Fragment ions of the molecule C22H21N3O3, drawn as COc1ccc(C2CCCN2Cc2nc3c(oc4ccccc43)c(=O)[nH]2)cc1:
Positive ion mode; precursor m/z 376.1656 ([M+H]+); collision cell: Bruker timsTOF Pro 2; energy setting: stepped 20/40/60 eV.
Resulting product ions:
376.166   999 = C22H22N3O3+; 161.097   606 = C11H13O+; 121.065   265 = C8H9O+; 91.054   230 = C7H7+; 146.073   213; 199.051   89 = C11H7N2O2+; 131.050   89 = C9H7O+; 129.070   88 = C10H9+; 107.050   78 = C7H7O+; 105.070   72 = C8H9+; 119.050   70 = C8H7O+; 128.062   64 = C10H8+; 169.040   60 = C10H5N2O+; 190.124   56 = C12H16NO+
Ion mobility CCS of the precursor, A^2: 187.8
